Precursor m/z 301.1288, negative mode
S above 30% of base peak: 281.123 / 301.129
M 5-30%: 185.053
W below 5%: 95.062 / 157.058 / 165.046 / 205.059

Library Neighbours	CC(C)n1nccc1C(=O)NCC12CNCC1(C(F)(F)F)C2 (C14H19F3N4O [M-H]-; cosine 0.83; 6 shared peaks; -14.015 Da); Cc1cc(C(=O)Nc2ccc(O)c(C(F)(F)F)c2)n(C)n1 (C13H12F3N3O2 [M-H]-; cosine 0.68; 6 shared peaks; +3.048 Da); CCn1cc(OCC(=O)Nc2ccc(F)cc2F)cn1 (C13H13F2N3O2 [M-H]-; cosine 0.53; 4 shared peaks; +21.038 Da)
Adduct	[M-H]-
Candidate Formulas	C13H17F3N4O (+2.1 ppm), C11H14N10O (+2.9 ppm), C11H23FO8 (-5.4 ppm); 34 CHNOPSFCl formulas within 10 ppm
Formula	C13H17F3N4O
Rdbe	6
Smiles	C1NCC2(C(F)(F)F)CC12CNC(=O)c1c(C)cnn1C
Instrument	Bruker timsTOF Pro 2
Collision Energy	20/40/60 eV combined
Ccs	166.4
